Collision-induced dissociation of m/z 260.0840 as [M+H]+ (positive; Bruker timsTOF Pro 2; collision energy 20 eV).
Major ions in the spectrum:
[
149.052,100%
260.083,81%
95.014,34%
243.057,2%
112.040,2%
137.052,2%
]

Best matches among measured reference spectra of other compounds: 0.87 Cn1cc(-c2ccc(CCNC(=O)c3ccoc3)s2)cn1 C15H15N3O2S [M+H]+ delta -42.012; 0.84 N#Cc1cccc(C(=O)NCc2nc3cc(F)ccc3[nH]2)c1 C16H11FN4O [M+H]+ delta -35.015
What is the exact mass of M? 259.0757
Predicted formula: C13H10FN3O2
Annotated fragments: 149.052 C8H6FN2+, 95.014 C5H3O2+
Structure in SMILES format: O=C(NCc1nc2cc(F)ccc2[nH]1)c1ccoc1
